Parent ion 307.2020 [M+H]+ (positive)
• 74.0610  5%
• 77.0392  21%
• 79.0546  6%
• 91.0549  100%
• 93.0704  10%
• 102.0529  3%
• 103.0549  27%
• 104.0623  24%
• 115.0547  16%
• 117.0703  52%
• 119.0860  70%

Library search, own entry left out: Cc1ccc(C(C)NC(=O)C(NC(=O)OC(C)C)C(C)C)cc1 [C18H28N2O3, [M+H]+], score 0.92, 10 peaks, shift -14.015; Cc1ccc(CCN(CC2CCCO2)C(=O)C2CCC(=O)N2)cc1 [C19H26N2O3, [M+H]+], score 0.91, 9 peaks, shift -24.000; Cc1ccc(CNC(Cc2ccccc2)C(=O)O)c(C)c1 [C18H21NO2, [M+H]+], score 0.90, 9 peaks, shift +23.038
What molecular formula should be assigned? C17H26N2O3
Major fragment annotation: 119.0860 C9H11+, 117.0703 C9H9+, 115.0547 C9H7+, 104.0623 C8H8+, 103.0549 C8H7+, 93.0704 C7H9+, 91.0549 C7H7+, 77.0392 C6H5+
Which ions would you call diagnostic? 91.0549 = benzyl/tropylium; 77.0392 = phenyl
Propose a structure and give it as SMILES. C1(CN(C)CC(=O)O)CN(C(C)c2cccc(C)c2)CCO1
Instrument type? Bruker timsTOF Pro 2
Energy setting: 60 eV
CCS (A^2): 174.7
